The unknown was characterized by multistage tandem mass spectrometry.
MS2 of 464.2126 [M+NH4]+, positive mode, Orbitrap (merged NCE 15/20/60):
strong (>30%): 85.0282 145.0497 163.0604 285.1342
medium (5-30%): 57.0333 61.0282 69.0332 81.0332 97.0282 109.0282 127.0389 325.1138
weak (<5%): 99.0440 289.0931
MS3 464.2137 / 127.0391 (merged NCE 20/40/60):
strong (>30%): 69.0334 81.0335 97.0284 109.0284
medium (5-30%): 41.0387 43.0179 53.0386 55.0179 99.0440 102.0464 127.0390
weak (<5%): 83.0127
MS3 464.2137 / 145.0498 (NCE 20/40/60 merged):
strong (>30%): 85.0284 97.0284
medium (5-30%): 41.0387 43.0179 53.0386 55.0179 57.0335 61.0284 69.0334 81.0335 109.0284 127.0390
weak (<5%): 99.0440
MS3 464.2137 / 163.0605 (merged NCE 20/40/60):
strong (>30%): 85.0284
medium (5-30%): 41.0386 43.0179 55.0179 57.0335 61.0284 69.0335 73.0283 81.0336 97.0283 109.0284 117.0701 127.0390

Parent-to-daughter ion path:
C20H34NO11+, minus C14H27NO8 gives C6H7O3+
C20H34NO11+, minus C14H25NO7 gives C6H9O4+
C20H34NO11+, minus C14H23NO6 gives C6H11O5+
Q: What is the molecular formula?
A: C20H30O11
Q: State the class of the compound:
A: Organic oxygen compounds > Organooxygen compounds > Carbohydrates and carbohydrate conjugates
Q: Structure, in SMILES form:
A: OCC1OC(OC2C(OCCc3ccccc3)OC(CO)C(O)C2O)C(O)C(O)C1O
Q: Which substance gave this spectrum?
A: Phenethyl sophoroside
